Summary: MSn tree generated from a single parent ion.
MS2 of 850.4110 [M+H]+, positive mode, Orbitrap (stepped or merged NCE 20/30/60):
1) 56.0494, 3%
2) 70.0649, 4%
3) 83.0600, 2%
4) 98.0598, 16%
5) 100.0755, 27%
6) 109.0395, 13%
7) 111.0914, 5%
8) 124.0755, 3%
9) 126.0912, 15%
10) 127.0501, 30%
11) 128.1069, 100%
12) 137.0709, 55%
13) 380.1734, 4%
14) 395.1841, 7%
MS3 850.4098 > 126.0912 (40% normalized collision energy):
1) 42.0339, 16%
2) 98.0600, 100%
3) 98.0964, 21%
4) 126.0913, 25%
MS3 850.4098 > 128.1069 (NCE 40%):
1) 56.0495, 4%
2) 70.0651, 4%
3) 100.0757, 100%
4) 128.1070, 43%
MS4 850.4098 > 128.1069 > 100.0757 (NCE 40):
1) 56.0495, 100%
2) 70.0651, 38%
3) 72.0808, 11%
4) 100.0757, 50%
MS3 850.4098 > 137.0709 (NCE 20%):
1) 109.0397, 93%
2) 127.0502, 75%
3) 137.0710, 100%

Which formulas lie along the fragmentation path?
C42H52N13O7+ -(C35H40N12O6)-> C7H12NO+
C42H52N13O7+ -(C35H38N12O6)-> C7H14NO+ -(C2H4)-> C5H10NO+
C42H52N13O7+ -(C35H43N11O6)-> C7H9N2O+
Question: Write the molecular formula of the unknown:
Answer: C42H51N13O7
Question: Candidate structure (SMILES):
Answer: CCn1nc(C)cc1C(=O)Nc1nc2cc(C(N)=O)cc(OC)c2n1CC=CCn1c(NC(=O)c2cc(C)nn2CC)nc2cc(C(N)=O)cc(OCCCN3CCOCC3)c21
Question: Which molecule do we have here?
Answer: diABZI STING agonist-1
